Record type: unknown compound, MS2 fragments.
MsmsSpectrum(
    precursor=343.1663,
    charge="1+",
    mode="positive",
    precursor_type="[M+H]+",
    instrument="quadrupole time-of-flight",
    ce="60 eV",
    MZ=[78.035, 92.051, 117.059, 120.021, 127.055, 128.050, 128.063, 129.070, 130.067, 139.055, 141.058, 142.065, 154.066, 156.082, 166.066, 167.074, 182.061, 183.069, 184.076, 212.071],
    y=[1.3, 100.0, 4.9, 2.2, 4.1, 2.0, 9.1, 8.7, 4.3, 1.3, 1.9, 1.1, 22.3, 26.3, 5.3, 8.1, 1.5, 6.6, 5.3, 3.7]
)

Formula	C19H22N2O4
Groups	ester, amide, methoxy, benzene ring, pyridine
Smiles	c1cc(OCc2cccnc2)cc(C(=O)NC(C)(CC)C(=O)OC)c1
